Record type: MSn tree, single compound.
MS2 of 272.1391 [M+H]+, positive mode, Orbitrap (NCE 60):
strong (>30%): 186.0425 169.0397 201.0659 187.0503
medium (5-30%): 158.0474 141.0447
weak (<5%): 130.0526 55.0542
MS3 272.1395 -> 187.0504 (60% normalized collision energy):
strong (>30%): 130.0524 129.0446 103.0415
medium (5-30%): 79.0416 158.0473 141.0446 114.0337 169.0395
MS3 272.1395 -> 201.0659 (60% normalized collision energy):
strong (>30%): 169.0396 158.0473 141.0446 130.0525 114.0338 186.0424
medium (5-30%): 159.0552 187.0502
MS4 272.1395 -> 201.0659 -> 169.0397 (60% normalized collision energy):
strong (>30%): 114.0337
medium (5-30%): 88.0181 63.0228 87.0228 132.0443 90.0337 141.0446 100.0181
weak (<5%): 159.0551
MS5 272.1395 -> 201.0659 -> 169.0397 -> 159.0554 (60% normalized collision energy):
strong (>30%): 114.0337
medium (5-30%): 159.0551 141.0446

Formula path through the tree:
C15H18N3O2+ -(C5H11N)-> C10H7N2O2+
C15H18N3O2+ -(C4H9N)-> C11H9N2O2+ -(CH4O)-> C10H5N2O+
{"formula": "C15H17N3O2", "smiles": "COc1ccc2cc(NC(=O)N3CCCC3)ccc2n1"}
